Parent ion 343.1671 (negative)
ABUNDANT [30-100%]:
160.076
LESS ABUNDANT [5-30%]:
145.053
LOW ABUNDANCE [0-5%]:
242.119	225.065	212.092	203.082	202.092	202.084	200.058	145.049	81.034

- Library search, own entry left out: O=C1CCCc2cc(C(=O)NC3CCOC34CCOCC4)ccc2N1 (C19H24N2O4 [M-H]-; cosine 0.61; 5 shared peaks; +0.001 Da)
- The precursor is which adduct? [M-H]-
- Monoisotopic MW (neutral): 344.1736
- MolecularFormula: C19H24N2O4
- Deduced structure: CN1C(=O)CCc2cc(C(=O)NC3CCOC34CCOCC4)ccc21
- Instrument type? Bruker timsTOF Pro 2
- Which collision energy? 60 eV
- CCS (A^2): 191.3
